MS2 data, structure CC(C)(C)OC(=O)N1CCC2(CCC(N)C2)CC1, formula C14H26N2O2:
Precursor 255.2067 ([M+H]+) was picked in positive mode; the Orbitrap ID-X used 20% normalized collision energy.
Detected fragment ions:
High [>30%]: 182.117 [C10H16NO2+]; 199.144 [C10H19N2O2+]. Mid [5-30%]: 138.127 [C9H16N+]; 155.154 [C9H19N2+]. Low [<5%]: 135.080 [C9H11O+].
